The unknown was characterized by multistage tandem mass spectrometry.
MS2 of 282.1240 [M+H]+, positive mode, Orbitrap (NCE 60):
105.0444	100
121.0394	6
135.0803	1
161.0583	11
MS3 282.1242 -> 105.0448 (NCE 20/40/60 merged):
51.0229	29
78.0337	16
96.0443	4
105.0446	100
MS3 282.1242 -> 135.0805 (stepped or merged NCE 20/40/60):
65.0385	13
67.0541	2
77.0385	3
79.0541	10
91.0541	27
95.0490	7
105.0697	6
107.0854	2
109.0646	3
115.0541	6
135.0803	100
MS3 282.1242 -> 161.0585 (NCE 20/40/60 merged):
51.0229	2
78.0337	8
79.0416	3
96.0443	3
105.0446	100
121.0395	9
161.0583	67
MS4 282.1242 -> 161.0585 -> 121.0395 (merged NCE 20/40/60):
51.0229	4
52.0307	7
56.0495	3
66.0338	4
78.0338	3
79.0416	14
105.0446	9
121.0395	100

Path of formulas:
C16H16N3O2+ -(C7H5N3O)-> C9H11O+
C16H16N3O2+ -(C8H9O)-> C8H7N3O+ -(C2H2N)-> C6H5N2O+
{"formula": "C16H15N3O2", "smiles": "Cc1cc(C)cc(OCc2nc(-c3cccnc3)no2)c1"}
